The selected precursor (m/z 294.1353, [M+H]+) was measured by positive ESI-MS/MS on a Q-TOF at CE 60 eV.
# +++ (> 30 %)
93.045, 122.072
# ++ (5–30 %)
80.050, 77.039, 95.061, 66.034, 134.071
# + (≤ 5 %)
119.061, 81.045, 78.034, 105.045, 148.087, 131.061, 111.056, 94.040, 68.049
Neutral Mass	293.1277
Formula	C16H15N5O
Rdbe	12
Smiles	c1cccc(-c2noc(C3CN(c4nccc(C)n4)C3)n2)c1
